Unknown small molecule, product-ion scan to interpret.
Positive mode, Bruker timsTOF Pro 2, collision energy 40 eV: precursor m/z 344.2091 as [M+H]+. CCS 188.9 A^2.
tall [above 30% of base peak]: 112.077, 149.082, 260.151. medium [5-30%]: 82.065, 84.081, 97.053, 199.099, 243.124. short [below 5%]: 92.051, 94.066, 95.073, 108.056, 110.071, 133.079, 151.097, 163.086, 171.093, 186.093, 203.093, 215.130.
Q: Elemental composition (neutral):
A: C18H25N5O2
Q: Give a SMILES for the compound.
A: n1[nH]c2ncc(NC(=O)C3CCN(C(=O)C(C)(C)C)CC3)cc2c1C
